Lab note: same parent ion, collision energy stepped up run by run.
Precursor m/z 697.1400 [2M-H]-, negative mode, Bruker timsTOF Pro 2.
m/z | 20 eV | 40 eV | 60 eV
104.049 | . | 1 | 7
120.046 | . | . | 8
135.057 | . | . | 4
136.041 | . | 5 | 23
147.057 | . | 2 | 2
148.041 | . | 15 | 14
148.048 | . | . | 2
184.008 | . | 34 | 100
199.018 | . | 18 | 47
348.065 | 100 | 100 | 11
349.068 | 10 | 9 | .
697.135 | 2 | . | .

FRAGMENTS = 199.018 C7H7N2O3S-; 184.008 C7H6NO3S-; 148.041 C8H6NO2-
FORMULA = C15H15N3O5S
SMILES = NC(=O)c1ccc(S(=O)(=O)NC(Cc2ccncc2)C(=O)O)cc1
NAME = 2-(4-carbamoylbenzenesulfonamido)-3-(pyridin-4-yl)propanoic acid
